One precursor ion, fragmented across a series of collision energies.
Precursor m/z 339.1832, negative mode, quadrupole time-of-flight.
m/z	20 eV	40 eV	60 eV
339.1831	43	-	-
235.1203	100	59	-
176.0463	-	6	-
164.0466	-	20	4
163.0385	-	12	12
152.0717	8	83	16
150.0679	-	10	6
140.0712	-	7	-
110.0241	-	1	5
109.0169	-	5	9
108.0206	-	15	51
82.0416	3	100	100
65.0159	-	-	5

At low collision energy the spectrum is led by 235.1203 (C11H15N4O2-); at high energy, 82.0416 (C3H4N3-) takes over.
- What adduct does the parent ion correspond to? [M-H]-
- Can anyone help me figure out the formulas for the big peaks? 235.1203 C11H15N4O2-; 164.0466 C7H6N3O2-; 163.0385 C7H5N3O2-; 152.0717 C8H10NO2-; 108.0206 C4H2N3O-; 82.0416 C3H4N3-
- Molecular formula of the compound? C19H24N4O2
- Inferred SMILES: CC(C)N1CC(C(=O)Nc2ccnn2CCc2ccccc2)CC1=O
